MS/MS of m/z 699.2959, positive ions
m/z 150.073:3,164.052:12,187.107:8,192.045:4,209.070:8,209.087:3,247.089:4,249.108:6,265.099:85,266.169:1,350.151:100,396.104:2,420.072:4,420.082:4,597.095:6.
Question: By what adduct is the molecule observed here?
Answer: [2M+H]+
Question: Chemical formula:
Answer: C17H20FN3O4
Question: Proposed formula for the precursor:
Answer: C34H41F2N6O8+
Question: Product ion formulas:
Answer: 350.151 C17H21FN3O4+, 265.099 C13H14FN2O3+, 209.070 C13H9N2O+
Question: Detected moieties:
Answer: amide, lactam, carbamate, benzene ring, aryl fluoride
Question: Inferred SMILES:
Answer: CC(C)NC(=O)OC1CN(C(=O)C2CC(=O)Nc3cc(F)ccc32)C1
Question: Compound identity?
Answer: 1-(7-fluoro-2-oxo-1,2,3,4-tetrahydroquinoline-4-carbonyl)azetidin-3-yl N-(propan-2-yl)carbamate
Question: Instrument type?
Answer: Bruker timsTOF Pro 2
Question: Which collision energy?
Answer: 40 eV
Question: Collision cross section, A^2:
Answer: 270.7
